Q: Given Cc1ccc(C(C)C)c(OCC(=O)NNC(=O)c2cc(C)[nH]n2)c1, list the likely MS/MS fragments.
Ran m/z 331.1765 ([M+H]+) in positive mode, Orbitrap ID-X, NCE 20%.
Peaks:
+++ [30-100%]: [109.039 [C5H5N2O+]; 127.050; 141.077 [C5H9N4O+]; 153.077 [C6H9N4O+]]
++ [5-30%]: [163.112 [C11H15O+]; 289.131]
+ [0-5%]: [123.066 [C5H7N4+]]
